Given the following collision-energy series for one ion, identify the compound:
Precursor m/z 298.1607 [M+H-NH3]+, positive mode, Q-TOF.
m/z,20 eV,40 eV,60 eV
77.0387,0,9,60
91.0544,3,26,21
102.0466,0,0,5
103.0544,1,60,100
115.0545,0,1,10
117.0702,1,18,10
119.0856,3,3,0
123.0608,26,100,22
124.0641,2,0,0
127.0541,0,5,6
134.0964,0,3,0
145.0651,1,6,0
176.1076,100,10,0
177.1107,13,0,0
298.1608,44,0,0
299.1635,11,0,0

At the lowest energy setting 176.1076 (C11H14NO+) is the base peak; at the highest, 103.0544 (C8H7+) is.
From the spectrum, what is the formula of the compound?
C19H23FN2O
Structure, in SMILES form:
CC(c1ccccc1F)N(C)C(=O)CCC(N)c1ccccc1
